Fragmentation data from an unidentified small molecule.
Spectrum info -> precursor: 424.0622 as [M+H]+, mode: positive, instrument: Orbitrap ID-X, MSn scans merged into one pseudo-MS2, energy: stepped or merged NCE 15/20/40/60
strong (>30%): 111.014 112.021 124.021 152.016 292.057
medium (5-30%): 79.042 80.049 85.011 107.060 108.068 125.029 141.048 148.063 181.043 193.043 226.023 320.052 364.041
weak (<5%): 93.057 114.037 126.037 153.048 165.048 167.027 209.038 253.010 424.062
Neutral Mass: 423.0559
Precursor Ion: C17H18N3O6S2+
Fragments: 320.052 C14H14N3O2S2+; 181.043 C8H9N2OS+; 152.016 C7H6NOS+; 141.048 C6H9N2S+; 125.029 C6H7NS+; 124.021 C6H6NS+; 112.021 C5H6NS+; 111.014 C5H5NS+
Formula: C17H17N3O6S2
Rdbe: 11
Smiles: CC(=O)OCC1=C(C(=O)O)N2C(=O)C(NC(=O)CSc3ccncc3)C2SC1
Name: cephapirin
